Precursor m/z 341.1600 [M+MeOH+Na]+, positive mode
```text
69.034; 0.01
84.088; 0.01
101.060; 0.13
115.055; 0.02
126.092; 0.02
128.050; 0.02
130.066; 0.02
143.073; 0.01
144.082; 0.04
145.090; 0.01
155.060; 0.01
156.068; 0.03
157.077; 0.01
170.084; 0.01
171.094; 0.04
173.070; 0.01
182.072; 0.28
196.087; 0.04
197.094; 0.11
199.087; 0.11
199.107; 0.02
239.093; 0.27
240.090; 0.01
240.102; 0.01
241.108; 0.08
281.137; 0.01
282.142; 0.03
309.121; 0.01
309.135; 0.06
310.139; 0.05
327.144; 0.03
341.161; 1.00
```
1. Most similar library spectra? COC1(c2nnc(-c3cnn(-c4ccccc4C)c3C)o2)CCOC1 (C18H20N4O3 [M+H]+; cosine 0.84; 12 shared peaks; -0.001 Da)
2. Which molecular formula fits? C15H18N4O2
3. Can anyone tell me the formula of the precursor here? C16H22N4NaO3+
4. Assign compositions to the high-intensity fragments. 239.093 C13H11N4O+, 182.072 C11H8N3+, 101.060 C5H9O2+
5. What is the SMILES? COCN1C(=O)CCc2cc(NCc3ncc[nH]3)ccc21
6. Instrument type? Bruker timsTOF Pro 2
7. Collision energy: 20/40/60 eV combined
8. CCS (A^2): 185.0
